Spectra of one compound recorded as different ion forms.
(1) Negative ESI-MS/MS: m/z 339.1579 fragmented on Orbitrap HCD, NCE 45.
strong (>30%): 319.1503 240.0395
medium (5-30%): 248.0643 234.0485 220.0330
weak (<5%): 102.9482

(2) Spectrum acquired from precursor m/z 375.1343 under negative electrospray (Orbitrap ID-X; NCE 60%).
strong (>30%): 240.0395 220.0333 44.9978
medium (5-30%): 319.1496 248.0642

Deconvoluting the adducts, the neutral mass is 340.1652 from 339.1579 as [M-H]-, 340.1649 from 375.1343 as [M+Cl]-.
{"formula": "C19H23F3O2", "smiles": "CCCCCCCCC=C1C=C(C(F)(F)F)c2cc(O)c(O)cc21", "name": "(E/Z)-E64FC26"}
